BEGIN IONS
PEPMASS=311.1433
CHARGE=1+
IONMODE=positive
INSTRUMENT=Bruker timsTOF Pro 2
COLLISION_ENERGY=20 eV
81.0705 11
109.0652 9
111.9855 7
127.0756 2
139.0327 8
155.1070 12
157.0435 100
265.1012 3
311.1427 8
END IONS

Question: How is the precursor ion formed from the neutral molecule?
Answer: [M+H]+
Question: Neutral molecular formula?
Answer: C15H22N2O3S
Question: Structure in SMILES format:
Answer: CCOC(=O)C1CCC(N(CC)C(=O)c2cscn2)CC1
